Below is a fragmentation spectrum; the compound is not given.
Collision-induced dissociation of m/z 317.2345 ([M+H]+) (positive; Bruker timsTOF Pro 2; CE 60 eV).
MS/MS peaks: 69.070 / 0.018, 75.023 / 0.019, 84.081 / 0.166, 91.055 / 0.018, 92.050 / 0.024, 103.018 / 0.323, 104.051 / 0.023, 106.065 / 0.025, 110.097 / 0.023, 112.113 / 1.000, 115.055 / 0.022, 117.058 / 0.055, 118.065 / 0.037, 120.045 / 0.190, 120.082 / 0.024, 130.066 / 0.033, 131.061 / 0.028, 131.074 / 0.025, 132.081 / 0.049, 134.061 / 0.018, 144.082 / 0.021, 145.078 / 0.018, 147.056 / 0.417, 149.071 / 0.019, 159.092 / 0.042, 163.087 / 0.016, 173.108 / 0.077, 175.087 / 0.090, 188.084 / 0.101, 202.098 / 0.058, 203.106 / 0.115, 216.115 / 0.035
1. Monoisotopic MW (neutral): 316.2263
2. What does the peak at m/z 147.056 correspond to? C8H7N2O+
3. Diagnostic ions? 84.081 = tetrahydropyridinium (piperidine type)
4. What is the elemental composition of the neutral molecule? C18H28N4O
5. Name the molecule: 4-{4-[2-(piperidin-1-yl)ethyl]piperazin-1-yl}benzamide
6. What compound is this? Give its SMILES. NC(=O)c1ccc(N2CCN(CCN3CCCCC3)CC2)cc1
